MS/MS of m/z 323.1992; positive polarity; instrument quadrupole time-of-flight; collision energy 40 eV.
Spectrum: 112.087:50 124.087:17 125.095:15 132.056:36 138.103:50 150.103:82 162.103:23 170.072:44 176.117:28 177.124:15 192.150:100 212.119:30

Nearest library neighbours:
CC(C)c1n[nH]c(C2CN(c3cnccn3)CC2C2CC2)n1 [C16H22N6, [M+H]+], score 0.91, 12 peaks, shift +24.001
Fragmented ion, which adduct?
[M+H]+
Possible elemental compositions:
C18H22N6 (+4.1 ppm), C14H27FN2O5 (+4.7 ppm), C12H27FN6OS (-9.9 ppm); 24 CHNOPSFCl formulas within 10 ppm
Neutral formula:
C18H22N6
MS2 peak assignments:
212.119 C13H14N3+, 192.150 C11H18N3+, 176.117 C10H14N3+, 170.072 C10H8N3+, 150.103 C8H12N3+, 138.103 C7H12N3+, 132.056 C7H6N3+, 112.087 C5H10N3+
Elucidated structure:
CC(C)c1n[nH]c(C2CN(c3ccc(C#N)nc3)CC2C2CC2)n1
Which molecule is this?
5-[(3R,4R)-3-cyclopropyl-4-[3-(propan-2-yl)-1H-1,2,4-triazol-5-yl]pyrrolidin-1-yl]pyridine-2-carbonitrile
